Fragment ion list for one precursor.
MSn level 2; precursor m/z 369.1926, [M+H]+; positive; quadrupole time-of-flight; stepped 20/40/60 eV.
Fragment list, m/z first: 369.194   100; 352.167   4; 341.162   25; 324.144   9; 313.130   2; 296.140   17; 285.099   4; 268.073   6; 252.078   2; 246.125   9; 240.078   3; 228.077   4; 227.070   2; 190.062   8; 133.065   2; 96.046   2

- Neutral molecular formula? C20H24N4O3
- Proposed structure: NC(=O)c1ccc(NC(=O)c2coc(C3CCC3)n2)cc1N1CCCCC1
